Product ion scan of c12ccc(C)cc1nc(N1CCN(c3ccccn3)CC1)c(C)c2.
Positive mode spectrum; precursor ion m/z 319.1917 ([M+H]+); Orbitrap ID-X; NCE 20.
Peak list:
# Intense [above 30% of base peak]
199.1230 [C13H15N2+]; 319.1917 [C20H23N4+]
# Moderate [5-30%]
121.0760 [C7H9N2+]
# Faint [below 5%]
147.0916 [C9H11N2+]; 210.1025 [C13H12N3+]
